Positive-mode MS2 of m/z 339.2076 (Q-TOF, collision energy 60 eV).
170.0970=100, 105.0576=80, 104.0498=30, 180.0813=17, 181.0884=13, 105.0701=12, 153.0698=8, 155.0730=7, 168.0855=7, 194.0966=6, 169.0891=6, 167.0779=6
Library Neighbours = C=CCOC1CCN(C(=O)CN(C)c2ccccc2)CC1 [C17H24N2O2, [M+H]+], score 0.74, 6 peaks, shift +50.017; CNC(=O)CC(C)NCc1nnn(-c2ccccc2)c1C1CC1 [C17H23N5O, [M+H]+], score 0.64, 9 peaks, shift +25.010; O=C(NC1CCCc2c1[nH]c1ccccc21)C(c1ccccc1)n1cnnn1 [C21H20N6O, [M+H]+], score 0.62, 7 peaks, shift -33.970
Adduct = [M+H]+
Neutral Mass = 338.1994
Formula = C21H26N2O2
Groups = amide; alcohol; aniline nitrogen; benzene ring; piperidine
Smiles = O=C(c1cccc(NCCc2ccccc2)c1)N1CCCC(CO)C1
